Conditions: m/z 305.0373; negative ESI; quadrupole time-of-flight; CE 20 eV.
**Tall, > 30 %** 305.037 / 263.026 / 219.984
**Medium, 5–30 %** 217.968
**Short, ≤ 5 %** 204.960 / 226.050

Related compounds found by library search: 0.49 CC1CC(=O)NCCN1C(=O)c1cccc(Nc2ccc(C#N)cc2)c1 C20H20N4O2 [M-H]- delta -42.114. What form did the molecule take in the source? [M-H]-. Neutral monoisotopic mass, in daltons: 306.0441. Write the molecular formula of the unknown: C11H15ClN2O4S. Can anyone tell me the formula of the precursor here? C11H14ClN2O4S-. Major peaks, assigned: 263.026 C9H12ClN2O3S-, 219.984 C7H7ClNO3S-, 217.968 C7H5ClNO3S-. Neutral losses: C2H2O (ketene) to 263.026. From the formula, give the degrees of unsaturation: 5. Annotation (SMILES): COc1ccc(S(=O)(=O)NCCNC(C)=O)cc1Cl.
